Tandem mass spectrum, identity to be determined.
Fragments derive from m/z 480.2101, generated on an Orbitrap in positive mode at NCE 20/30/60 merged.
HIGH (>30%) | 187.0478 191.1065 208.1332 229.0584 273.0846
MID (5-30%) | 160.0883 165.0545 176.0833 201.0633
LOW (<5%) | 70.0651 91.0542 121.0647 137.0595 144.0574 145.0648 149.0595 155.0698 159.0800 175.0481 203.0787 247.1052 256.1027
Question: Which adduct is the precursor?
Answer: [M+H]+
Question: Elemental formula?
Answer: C24H28F3N3O4
Question: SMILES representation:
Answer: COc1ccc(C2CCCN2C(=O)Nc2cc(C(F)(F)F)ccc2N2CCOCC2)cc1OC
